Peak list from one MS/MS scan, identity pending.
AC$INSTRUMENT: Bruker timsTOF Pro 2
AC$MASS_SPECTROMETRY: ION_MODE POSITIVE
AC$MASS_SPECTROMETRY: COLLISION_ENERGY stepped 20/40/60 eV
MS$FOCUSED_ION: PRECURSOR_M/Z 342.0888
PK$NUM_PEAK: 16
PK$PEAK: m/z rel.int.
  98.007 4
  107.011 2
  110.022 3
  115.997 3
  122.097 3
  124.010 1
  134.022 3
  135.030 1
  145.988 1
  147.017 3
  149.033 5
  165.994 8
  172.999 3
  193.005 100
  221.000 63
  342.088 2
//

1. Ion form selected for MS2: [M+H]+
2. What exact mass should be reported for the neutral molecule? 341.0810
3. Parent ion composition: C15H15F3N3OS+
4. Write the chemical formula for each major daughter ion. 221.000 C7H4F3N2OS+, 193.005 C6H4F3N2S+, 149.033 C5H4F3N2+, 147.017 C5H2F3N2+
5. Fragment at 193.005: C6H4F3N2S+
6. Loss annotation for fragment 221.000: C8H11N
7. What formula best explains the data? C15H14F3N3OS
8. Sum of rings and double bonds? 9
9. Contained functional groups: amide; thioether; benzene ring; pyrimidine; trifluoromethyl
10. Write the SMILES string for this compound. Cc1ccc(NC(=O)CSc2nccc(C(F)(F)F)n2)c(C)c1
